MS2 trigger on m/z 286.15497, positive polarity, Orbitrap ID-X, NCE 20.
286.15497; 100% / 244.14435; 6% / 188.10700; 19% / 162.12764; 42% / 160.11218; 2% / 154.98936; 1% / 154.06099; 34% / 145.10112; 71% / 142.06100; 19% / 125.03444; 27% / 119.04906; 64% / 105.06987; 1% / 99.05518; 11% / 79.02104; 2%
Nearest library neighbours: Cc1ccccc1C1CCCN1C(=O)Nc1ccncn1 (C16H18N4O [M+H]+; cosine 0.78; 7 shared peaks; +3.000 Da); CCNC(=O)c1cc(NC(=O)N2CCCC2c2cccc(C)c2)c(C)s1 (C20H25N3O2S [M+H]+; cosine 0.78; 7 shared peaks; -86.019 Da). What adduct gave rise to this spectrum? [M+H]+. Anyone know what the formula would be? C16H19N3O2. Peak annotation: 162.12764 C11H16N+, 154.06099 C6H8N3O2+, 145.10112 C11H13+. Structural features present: urea, benzene ring, pyrrolidine. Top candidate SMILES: Cc1cc(NC(=O)N2CCC(c3ccccc3C)C2)no1.
